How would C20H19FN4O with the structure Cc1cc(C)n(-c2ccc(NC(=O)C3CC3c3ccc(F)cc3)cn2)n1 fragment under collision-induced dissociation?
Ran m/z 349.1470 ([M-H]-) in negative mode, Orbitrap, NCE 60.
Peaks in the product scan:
• 133.0454 / 100.0
• 135.0610 / 72.3
• 172.0748 / 45.7
• 187.0981 / 43.4
• 161.0400 / 27.5
• 146.0718 / 18.8
